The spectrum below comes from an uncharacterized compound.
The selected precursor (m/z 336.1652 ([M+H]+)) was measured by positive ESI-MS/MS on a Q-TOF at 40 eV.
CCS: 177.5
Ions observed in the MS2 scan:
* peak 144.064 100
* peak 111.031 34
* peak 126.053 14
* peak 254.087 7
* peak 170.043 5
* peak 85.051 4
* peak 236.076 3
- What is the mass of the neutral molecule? 335.1569
- Formula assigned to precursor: C13H21F3N5O2+
- Main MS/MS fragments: 144.064 C4H9F3NO+, 126.053 C4H7F3N+, 111.031 C3H3N4O+
- Ion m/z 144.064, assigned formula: C4H9F3NO+
- Loss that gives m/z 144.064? C9H12N4O
- What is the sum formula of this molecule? C13H20F3N5O2
- Double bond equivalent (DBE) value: 5
- Functional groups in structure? alcohol; urea; trifluoromethyl
- Inferred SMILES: CN(CC(O)C(F)(F)F)C(=O)Nc1ncn(C2CCCCC2)n1
